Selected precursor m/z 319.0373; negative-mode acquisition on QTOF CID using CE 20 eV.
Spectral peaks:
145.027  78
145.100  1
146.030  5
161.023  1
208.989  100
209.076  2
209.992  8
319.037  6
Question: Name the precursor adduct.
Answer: [M-H]-
Question: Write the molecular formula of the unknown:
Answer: C12H11F3N2O3S
Question: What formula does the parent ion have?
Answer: C12H10F3N2O3S-
Question: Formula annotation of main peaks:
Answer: 208.989 C7H4F3O2S-; 145.027 C7H4F3-
Question: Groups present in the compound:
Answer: sulfonamide; benzene ring; trifluoromethyl
Question: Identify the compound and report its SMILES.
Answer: Cc1noc(C)c1NS(=O)(=O)c1ccccc1C(F)(F)F
